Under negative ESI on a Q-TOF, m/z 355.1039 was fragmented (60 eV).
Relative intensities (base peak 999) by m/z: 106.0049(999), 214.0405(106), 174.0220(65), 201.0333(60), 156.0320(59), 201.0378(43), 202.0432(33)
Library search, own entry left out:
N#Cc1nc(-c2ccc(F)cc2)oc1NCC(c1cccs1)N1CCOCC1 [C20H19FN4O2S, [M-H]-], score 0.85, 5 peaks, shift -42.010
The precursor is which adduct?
[M-H]-
Give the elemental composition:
C18H17FN4OS
Note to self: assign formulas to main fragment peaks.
202.0432 C10H5FN3O-, 156.0320 C9H4N2O-, 106.0049 C4N3O-
What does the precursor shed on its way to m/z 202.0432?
C8H11NS
Resolved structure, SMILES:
CN(C)C(CNc1oc(-c2ccccc2F)nc1C#N)c1cccs1
